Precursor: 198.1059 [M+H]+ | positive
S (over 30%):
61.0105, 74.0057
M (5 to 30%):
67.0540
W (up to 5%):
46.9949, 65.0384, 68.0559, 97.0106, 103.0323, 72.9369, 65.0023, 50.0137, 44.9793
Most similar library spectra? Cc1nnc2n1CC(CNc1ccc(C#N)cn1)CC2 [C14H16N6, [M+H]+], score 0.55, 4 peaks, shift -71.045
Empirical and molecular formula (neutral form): C9H15N3S
Which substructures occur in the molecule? tertiary amine; thioether; alkyne
Annotated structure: C(#C)C(C)(C)N1CN=C(SC)NC1
Instrument: Orbitrap ID-X
Which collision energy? 60% (normalized)
